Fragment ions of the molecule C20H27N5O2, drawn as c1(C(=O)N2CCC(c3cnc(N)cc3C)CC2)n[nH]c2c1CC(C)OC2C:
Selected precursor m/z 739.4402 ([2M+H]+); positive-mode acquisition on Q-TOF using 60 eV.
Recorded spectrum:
m/z,Abundance,assignment
179.0824,123,C9H11N2O2+
192.1502,384,C11H18N3+
326.2004,33,C18H24N5O+
352.2127,159,C20H26N5O+
370.2242,1000,C20H28N5O2+
